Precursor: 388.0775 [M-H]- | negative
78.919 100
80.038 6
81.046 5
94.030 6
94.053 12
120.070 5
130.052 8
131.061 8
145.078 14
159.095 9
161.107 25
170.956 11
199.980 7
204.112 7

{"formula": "C17H20BrN5O", "fragments": "170.956 C5H4BrN2-, 161.107 C10H13N2-, 159.095 C10H11N2-, 145.078 C9H9N2-, 131.061 C8H7N2-, 130.052 C8H6N2-, 94.053 C5H6N2-, 78.919 Br-", "smiles": "Cn1nccc1C12CCC(C1)C2C(=O)NCc1cc(Br)cnc1N", "instrument": "Bruker timsTOF Pro 2", "collision_energy": "60 eV", "ccs": "184.1"}
